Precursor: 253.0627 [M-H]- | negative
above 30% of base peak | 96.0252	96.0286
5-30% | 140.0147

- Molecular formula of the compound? C11H11FN2O4
- Write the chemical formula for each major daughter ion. 96.0252 C5H3FN-
- Degrees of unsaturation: 7
- Structure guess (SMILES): O=C(O)C1COCCN1C(=O)c1cncc(F)c1
- MS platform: Bruker timsTOF Pro 2
- CE: 40 eV
- Collision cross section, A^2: 153.1
